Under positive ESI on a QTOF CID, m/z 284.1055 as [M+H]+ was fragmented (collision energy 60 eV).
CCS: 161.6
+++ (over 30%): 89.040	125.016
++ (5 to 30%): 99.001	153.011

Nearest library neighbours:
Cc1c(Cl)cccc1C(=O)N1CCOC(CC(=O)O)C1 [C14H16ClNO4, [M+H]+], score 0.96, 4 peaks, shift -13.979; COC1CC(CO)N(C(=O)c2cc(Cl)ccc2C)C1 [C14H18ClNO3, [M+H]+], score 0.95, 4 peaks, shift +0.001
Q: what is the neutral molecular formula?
C14H18ClNO3
Any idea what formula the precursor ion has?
C14H19ClNO3+
Peak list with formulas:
153.011 C8H6ClO+; 125.016 C7H6Cl+; 89.040 C7H5+
Which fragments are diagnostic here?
125.016 = chlorobenzyl
Which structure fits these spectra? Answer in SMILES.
OCC1CC(OC)CN1C(=O)c1cccc(Cl)c1C
